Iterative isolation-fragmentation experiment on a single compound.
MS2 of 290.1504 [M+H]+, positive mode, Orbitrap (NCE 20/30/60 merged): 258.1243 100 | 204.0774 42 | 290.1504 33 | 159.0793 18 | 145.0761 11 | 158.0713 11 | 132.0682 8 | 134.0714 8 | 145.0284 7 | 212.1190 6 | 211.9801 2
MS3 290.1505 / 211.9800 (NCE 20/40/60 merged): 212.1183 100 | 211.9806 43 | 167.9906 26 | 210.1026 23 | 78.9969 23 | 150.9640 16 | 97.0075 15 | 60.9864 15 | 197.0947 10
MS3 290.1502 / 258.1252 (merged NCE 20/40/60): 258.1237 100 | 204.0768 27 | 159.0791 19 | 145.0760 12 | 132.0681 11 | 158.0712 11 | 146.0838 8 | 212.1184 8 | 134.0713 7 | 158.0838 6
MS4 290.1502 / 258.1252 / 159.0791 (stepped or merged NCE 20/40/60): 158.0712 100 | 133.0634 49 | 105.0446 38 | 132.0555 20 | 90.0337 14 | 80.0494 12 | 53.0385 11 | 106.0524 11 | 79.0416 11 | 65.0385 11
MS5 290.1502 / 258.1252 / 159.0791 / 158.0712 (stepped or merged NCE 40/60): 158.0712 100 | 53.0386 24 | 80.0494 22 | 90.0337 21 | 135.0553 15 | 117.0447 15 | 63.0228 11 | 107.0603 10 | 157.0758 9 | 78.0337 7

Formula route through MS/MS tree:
C15H20N3O3+, minus CH4O gives C14H16N3O2+, minus C5H7O2 gives C9H9N3+, minus H gives C9H8N3+
FORMULA: C15H19N3O3
SMILES: COC1C2CC3CN(c4ncc(C)cc4[N+](=O)[O-])C1C3C2
